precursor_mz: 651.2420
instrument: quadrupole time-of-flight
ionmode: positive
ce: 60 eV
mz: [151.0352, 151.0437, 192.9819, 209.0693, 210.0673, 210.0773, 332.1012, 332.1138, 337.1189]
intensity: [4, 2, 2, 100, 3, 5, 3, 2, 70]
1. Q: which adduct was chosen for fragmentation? [2M+Na]+
2. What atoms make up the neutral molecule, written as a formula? C17H18N2O4
3. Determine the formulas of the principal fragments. 209.0693 C11H10N2NaO+
4. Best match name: 2,2-dimethyl-3-{[3-(pyridin-2-yloxy)phenyl]carbamoyl}propanoic acid
5. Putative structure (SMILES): CC(C)(CC(=O)Nc1cccc(Oc2ccccn2)c1)C(=O)O
